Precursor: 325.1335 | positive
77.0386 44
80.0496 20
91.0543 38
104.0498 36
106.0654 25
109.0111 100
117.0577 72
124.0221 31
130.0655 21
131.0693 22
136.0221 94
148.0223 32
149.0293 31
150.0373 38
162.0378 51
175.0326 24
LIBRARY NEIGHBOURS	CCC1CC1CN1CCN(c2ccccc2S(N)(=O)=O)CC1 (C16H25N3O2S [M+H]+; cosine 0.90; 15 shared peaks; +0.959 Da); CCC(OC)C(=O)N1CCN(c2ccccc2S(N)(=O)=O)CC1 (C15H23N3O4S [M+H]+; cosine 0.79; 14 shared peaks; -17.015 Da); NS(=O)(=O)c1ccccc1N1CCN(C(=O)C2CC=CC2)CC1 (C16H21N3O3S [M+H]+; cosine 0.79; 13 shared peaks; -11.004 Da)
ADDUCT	[M+H]+
NEUTRAL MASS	324.1256
FORMULA	C14H20N4O3S
FRAGMENTS	162.0378 C9H8NS+; 136.0221 C7H6NS+; 117.0577 C8H7N+
SMILES	NS(=O)(=O)c1ccccc1N1CCN(C(=O)NC2CC2)CC1
NAME	N-cyclopropyl-4-(2-sulfamoylphenyl)piperazine-1-carboxamide
INSTRUMENT	Bruker timsTOF Pro 2
COLLISION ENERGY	60 eV
CCS	170.6
